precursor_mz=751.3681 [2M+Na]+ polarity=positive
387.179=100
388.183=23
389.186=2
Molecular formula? C21H24N4O2
Major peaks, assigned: 387.179 C21H24N4NaO2+
Instrument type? Bruker timsTOF Pro 2
Which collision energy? 20 eV
CCS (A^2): 275.3
